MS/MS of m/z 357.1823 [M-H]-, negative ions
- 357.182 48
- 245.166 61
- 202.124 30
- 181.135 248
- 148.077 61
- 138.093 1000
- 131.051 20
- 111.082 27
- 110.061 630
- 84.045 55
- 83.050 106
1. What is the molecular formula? C20H26N2O4
2. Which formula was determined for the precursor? C20H25N2O4-
3. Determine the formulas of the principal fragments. 245.166 C15H21N2O-; 202.124 C13H16NO-; 181.135 C10H17N2O-; 148.077 C9H10NO-; 138.093 C8H12NO-; 110.061 C6H8NO-; 84.045 C4H6NO-; 83.050 C5H7O-
4. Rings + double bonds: 9
5. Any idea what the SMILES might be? C1CN(C(=O)C2CC2)CC(C)(C)N1C(=O)CCc1ccc(C(=O)O)cc1
6. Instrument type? Bruker timsTOF Pro 2
7. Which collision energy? 40 eV
8. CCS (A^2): 194.3
